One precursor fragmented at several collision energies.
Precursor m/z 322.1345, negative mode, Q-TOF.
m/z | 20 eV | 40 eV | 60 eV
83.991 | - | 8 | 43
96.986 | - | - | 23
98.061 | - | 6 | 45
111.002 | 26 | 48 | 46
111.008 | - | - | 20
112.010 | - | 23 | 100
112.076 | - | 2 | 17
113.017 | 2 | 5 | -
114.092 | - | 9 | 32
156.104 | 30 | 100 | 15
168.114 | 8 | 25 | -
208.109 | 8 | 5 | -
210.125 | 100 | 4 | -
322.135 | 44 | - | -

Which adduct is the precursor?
[M-H]-
Main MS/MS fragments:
156.104 C8H14NO2-, 114.092 C6H12NO-, 112.076 C6H10NO-, 98.061 C5H8NO-
What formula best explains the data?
C14H21N5O2S
Proposed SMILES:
Cc1cn2nc(NCCC(=O)N3CC(C)OC(C)C3)sc2n1
